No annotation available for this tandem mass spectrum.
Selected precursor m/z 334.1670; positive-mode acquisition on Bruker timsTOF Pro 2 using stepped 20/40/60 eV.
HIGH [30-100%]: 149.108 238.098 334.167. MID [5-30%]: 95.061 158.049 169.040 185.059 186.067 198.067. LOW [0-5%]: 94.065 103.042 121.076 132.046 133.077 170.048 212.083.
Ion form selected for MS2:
[M+H]+
Elemental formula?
C19H19N5O
Groups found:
aniline nitrogen; benzene ring; piperidine; furan; pyrazole; pyrimidine
SMILES:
c12ccccc1oc1c(N3CCCCC3c3ccnn3C)ncnc12
